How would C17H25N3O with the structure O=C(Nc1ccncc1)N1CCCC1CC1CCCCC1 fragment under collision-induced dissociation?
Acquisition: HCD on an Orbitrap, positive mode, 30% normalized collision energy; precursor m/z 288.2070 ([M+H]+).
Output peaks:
> 30 %	168.175 [C11H22N+], 121.040 [C6H5N2O+]
5–30 %	98.060 [C5H8NO+], 288.208 [C17H26N3O+], 194.154 [C12H20NO+], 95.085 [C7H11+]
≤ 5 %	96.044 [C5H6NO+], 70.065 [C4H8N+]
